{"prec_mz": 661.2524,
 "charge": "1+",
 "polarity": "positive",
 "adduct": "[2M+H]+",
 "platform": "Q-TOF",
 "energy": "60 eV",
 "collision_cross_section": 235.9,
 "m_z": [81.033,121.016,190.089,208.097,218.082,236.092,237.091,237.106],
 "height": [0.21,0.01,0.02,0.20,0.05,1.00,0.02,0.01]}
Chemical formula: C17H18N2O5. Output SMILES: O=C(O)C1CCCN(C(=O)c2ccc(Cn3ccccc3=O)o2)C1.
